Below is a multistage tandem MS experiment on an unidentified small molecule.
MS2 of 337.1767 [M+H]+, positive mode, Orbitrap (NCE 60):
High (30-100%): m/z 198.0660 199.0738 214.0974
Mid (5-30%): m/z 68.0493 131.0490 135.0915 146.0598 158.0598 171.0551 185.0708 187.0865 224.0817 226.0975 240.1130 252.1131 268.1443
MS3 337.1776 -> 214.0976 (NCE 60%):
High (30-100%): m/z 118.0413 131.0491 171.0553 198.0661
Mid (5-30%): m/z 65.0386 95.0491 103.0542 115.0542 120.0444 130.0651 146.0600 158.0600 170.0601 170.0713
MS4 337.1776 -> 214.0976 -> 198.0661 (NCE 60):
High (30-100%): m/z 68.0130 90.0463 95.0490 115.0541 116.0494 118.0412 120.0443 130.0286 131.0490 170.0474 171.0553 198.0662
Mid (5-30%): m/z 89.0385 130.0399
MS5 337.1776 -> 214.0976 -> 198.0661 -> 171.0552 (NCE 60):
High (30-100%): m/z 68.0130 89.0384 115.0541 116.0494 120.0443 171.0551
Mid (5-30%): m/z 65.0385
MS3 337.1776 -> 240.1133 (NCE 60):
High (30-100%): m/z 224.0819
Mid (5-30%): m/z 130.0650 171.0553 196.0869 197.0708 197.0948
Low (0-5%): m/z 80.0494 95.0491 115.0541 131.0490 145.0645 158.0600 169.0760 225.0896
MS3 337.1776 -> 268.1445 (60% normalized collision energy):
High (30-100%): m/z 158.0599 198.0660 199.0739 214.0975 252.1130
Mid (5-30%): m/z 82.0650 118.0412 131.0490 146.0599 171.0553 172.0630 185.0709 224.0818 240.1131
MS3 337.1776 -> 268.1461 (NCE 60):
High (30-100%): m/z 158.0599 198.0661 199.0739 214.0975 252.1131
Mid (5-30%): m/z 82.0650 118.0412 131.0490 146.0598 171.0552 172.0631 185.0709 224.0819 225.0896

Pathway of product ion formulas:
C18H21N6O+ -(C6H9N3)-> C12H12N3O+ -(CH4)-> C11H8N3O+ -(CHN)-> C10H7N2O+
C18H21N6O+ -(C4H7N3)-> C14H14N3O+
C18H21N6O+ -(C2H3N3)-> C16H18N3O+
C18H21N6O+ -(C2H3N3)-> C16H18N3O+
Deduce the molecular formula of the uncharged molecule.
C18H20N6O
Structure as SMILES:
COc1ccccc1-c1ccc(N2CCC(n3ccnn3)CC2)nn1
